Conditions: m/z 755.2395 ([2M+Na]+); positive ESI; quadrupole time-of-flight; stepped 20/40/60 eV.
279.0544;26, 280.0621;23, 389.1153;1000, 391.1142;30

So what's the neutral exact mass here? 366.1249. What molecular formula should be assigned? C17H22N2O5S. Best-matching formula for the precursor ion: C34H44N4NaO10S2+. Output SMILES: Cc1noc(C)c1COc1ccc(C(=O)NCCCS(C)(=O)=O)cc1.
